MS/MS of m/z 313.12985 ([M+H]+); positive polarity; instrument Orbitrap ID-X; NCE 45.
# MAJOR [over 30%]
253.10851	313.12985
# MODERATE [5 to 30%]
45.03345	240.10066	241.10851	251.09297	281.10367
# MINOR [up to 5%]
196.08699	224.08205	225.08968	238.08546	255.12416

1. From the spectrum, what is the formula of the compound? C16H16N4O3
2. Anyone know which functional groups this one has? amide, methoxy, benzene ring, imidazole
3. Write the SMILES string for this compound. COCC(=O)Nc1ccc(-c2cn3nc(OC)ccc3n2)cc1
